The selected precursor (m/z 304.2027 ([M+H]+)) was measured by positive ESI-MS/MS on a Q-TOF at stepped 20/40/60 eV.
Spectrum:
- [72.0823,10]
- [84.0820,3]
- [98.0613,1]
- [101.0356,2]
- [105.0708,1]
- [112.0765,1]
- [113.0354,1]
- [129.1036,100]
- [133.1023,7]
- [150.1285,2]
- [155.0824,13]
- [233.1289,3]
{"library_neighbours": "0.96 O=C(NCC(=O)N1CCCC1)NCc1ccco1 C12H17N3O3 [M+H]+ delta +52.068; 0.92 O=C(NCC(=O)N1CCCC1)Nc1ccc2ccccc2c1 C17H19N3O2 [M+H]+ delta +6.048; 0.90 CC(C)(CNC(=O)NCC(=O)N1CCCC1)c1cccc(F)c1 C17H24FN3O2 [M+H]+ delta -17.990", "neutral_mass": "303.1947", "candidate_formulas": "C10H25N9S (+0.2 ppm), C14H26FN3O3 (-1.3 ppm), C17H25N3O2 (+2.5 ppm), C15H30NO3P (-3.0 ppm), C12H25F4N3O (+6.8 ppm); 10 CHNOPSFCl formulas within 10 ppm", "formula": "C17H25N3O2", "smiles": "Cc1cc(C)cc(CCNC(=O)NCC(=O)N2CCCC2)c1"}
